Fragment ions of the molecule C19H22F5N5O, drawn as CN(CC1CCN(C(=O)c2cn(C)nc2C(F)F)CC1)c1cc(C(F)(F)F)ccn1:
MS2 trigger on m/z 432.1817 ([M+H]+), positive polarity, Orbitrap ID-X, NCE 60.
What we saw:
strong (>30%): 141.0459 159.0365 189.0636
medium (5-30%): 123.0553 257.1262
weak (<5%): 94.0651 139.0303 216.1135 236.1196
